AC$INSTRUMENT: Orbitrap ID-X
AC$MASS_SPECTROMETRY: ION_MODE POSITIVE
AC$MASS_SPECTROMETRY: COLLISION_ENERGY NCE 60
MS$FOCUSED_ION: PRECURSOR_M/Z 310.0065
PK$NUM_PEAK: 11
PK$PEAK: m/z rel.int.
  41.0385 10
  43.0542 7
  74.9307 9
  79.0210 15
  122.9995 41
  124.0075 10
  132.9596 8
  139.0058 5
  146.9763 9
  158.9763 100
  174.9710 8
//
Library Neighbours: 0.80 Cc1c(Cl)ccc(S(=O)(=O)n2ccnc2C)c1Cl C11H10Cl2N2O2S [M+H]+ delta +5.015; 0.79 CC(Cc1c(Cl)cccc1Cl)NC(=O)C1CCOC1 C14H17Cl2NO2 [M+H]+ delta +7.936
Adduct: [M+H]+
Neutral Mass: 308.9993
Candidate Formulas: C11H13Cl2NO3S (-0.3 ppm), C7H11ClF3N3OS2 (+2.6 ppm), C11H5F5NO2P (+4.6 ppm); 33 CHNOPSFCl formulas within 5 ppm
Formula: C11H13Cl2NO3S
Smiles: Cc1ccc(Cl)c(S(=O)(=O)NC(=O)C(C)C)c1Cl
